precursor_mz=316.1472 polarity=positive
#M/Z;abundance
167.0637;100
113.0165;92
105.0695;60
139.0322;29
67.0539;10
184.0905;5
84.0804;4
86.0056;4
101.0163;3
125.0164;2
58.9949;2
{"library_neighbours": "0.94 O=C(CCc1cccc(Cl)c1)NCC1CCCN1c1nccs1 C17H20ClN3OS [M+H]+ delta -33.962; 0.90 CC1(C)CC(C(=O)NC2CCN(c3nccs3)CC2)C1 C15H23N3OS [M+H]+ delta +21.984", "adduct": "[M+H]+", "candidate_formulas": "C17H21N3OS (-1.9 ppm), C10H18FN9S (+3.0 ppm), C18H22NO2P (+3.5 ppm); 16 CHNOPSFCl formulas within 5 ppm", "formula": "C17H21N3OS", "rdbe": "9", "smiles": "Cc1cccc(CC(=O)NCC2CCCN2c2nccs2)c1", "instrument": "Orbitrap ID-X", "collision_energy": "NCE 60%"}
